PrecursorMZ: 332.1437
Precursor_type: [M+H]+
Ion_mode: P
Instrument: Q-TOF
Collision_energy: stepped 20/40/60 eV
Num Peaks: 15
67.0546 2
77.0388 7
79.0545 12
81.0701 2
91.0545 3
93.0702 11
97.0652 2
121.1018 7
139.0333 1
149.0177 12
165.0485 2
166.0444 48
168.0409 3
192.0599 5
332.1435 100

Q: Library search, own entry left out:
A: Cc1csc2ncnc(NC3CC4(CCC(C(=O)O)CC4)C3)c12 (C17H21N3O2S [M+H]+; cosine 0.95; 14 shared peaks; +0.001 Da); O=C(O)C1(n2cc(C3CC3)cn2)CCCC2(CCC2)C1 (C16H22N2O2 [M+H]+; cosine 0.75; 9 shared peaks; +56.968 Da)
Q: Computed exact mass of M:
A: 331.1354
Q: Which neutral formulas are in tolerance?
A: C14H19F6NO (-2.0 ppm), C17H21N3O2S (+2.9 ppm), C10H21F3N5O2P (-6.3 ppm), C19H22ClNO2 (+7.6 ppm); 53 CHNOPSFCl formulas within 10 ppm
Q: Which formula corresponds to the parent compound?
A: C17H21N3O2S
Q: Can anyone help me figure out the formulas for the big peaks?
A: 192.0599 C9H10N3S+, 166.0444 C7H8N3S+, 149.0177 C7H5N2S+, 121.1018 C9H13+, 93.0702 C7H9+, 91.0545 C7H7+, 79.0545 C6H7+, 77.0388 C6H5+
Q: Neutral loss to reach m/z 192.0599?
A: C8H12O2
Q: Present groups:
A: carboxylic acid; thiophene; pyrimidine
Q: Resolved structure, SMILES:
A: c1c(C)sc2ncnc(NC3CC4(CCC(C(=O)O)CC4)C3)c12
